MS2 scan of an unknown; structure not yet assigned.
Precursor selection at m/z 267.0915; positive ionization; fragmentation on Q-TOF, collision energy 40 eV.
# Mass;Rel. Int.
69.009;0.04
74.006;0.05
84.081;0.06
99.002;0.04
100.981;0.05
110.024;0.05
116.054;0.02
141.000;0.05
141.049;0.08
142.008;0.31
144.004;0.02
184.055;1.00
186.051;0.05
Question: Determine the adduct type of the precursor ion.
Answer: [M+H]+
Question: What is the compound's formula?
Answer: C11H14N4O2S
Question: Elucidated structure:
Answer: Cc1cc(C(=O)Nc2nnc(CC(C)C)s2)no1
Question: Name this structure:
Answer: 5-methyl-N-[5-(2-methylpropyl)-1,3,4-thiadiazol-2-yl]-1,2-oxazole-3-carboxamide
